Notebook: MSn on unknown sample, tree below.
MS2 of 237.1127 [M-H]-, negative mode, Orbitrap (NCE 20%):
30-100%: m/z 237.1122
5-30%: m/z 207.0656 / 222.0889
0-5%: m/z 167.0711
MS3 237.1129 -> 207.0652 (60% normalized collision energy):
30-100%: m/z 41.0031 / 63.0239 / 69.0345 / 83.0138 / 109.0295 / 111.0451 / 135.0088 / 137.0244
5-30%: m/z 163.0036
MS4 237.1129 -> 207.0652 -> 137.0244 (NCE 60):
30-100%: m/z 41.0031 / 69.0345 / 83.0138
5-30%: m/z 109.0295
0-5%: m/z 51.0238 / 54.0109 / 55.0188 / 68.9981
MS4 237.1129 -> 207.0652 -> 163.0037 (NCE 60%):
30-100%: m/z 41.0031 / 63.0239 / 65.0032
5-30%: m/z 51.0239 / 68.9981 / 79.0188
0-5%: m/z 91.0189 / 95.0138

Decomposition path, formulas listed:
C13H17O4- -(C2H6)-> C11H11O4- -(C4H6O)-> C7H5O3-
C13H17O4- -(C2H6)-> C11H11O4- -(C3H8)-> C8H3O4-
Formula	C13H18O4
Class	Carbonyl compounds
Np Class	Polyketides; Phloroglucinols
Name	Deoxyphomalone
Smiles	CCCC(=O)c1c(OC)cc(O)c(CC)c1O
Reported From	Leptosphaeria etheridgei
